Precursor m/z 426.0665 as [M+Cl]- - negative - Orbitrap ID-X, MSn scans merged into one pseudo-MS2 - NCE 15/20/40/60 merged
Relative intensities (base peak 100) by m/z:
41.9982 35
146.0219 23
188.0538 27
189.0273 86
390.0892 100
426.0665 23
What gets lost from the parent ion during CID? ClH (hydrogen chloride) to 390.0892. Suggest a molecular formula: C19H16F3N3OS. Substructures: amide; benzene ring; pyridine; thiazole; trifluoromethyl. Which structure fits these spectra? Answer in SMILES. Cc1sc(CCNC(=O)c2ccc(C(F)(F)F)nc2)nc1-c1ccccc1.
